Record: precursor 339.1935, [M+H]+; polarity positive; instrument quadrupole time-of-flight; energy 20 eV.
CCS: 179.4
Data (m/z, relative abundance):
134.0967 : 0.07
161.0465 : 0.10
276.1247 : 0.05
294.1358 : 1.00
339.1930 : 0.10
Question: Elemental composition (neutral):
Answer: C18H22N6O
Question: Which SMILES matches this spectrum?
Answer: Cc1ccc(C(CNC(=O)Cc2nc3ncccn3n2)N(C)C)cc1
